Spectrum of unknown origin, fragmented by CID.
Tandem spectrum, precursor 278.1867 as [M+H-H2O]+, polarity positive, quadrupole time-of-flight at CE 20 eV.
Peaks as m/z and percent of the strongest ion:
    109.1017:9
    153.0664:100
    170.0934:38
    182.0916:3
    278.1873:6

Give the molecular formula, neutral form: C15H25N3O3. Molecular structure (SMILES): COCCn1ccc(C(=O)NCC2(O)CCCCCC2)n1.
